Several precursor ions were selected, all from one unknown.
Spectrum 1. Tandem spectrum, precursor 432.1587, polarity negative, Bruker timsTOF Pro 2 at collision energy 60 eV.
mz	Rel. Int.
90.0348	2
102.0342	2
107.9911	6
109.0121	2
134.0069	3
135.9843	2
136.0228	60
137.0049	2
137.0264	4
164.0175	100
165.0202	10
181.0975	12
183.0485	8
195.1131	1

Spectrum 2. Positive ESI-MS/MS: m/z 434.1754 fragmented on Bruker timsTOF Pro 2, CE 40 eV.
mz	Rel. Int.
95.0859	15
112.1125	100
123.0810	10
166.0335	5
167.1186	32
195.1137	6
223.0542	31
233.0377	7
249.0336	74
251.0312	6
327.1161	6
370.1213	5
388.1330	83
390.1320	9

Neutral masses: 433.1660 from 432.1587 as [M-H]-, 433.1681 from 434.1754 as [M+H]+.
Which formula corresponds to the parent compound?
C21H27N3O5S
Note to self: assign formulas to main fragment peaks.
from the [M-H]- precursor, 183.0485 C9H11O2S-, 181.0975 C9H13N2O2-, 164.0175 C8H6NOS-, 136.0228 C7H6NS-, 134.0069 C7H4NS-
Structure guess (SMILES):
C(=O)(OCC)c1c(NC(=O)CN2C(=O)NC3(CCC(C)CC3)C2=O)sc2c1CCC2
